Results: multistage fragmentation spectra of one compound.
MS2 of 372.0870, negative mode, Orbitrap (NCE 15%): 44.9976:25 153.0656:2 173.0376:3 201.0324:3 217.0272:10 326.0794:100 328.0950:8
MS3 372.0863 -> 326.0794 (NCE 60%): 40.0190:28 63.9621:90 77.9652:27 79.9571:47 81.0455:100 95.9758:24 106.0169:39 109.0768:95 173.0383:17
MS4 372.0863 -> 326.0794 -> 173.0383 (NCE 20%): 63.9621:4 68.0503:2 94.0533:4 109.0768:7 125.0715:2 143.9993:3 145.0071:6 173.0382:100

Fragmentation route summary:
C14H18N3O7S- -(CH2O2)-> C13H16N3O5S- -(C7H7NO3)-> C6H9N2O2S-
Name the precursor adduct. [M+HCOO]-
What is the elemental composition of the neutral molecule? C13H17N3O5S
What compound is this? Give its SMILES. CCN1C=C(C(=O)OCc2c(C)noc2C)C(C)=NS1(=O)=O
Which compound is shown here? (3,5-DIMETHYL-4-ISOXAZOLYL)METHYL 2-ETHYL-5-METHYL-2H-1,2,6-THIADIAZINE-4-CARBOXYLATE 1,1-DIOXIDE
